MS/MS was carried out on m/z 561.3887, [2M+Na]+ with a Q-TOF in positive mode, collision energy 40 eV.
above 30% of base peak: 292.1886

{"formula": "C15H27NO3", "fragments": "292.1886 C15H27NNaO3+"}
